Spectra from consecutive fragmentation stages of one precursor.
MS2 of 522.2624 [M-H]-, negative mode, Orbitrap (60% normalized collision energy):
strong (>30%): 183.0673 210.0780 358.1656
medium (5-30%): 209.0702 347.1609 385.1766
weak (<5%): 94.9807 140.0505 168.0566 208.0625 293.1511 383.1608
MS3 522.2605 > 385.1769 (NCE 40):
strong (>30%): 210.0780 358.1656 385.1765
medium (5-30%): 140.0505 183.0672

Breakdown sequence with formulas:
C30H32N7O2- -(C8H11NO)-> C22H21N6O-
formula	C30H33N7O2
smiles	c1(C)cc(NC(=O)c2cccc(-c3nn(C4CCCN(C(=O)C=C)C4)c4ncnc(N)c34)c2)ccc1C(C)C
name	Discontinued See A191400
